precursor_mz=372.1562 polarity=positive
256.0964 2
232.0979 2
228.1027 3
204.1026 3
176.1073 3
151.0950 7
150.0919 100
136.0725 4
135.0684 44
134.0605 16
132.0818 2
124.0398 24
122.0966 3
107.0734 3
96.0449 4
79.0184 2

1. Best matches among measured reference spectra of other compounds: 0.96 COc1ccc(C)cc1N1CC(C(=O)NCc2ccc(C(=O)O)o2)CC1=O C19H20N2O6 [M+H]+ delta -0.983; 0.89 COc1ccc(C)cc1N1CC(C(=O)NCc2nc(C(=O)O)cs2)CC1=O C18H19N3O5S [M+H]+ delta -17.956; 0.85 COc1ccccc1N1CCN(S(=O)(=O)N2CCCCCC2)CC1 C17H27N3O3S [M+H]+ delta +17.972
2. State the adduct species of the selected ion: [M+H]+
3. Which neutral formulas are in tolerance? C19H21N3O5 (+2.2 ppm), C13H23F2N3O7 (-4.0 ppm), C15H27ClFNO6 (-5.8 ppm); 81 CHNOPSFCl formulas within 10 ppm
4. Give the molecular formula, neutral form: C19H21N3O5
5. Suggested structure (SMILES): c1(CNC(=O)C2CC(=O)N(c3cc(C)ccc3OC)C2)ccc(C(N)=O)o1
6. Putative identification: N-[(5-carbamoylfuran-2-yl)methyl]-1-(2-methoxy-5-methylphenyl)-5-oxopyrrolidine-3-carboxamide
7. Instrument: Bruker timsTOF Pro 2
8. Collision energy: 40 eV
9. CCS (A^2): 184.4
